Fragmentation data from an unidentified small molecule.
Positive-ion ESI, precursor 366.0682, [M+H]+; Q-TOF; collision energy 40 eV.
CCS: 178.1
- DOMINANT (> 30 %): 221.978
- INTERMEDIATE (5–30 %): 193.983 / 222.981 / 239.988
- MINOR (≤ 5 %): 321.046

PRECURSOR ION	C16H17ClN3O3S+
FRAGMENTS	321.046 C15H14ClN2O2S+; 221.978 C10H5ClNOS+; 193.983 C9H5ClNS+
FORMULA	C16H16ClN3O3S
RDBE	10
SMILES	C1CN(C(=O)c2csc(-c3cccc(Cl)c3)n2)CC(O)(C(N)=O)C1
